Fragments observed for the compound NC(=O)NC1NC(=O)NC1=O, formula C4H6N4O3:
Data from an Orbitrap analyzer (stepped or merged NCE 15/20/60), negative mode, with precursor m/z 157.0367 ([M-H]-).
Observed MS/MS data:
41.9981:100[CNO-] 97.0040:54[C3HN2O2-] 114.0306:42[C3H4N3O2-] 157.0367:21[C4H5N4O3-] 140.0101:7[C4H2N3O3-] 59.0247:6[CH3N2O-] 71.0247:5[C2H3N2O-] 89.0241:3
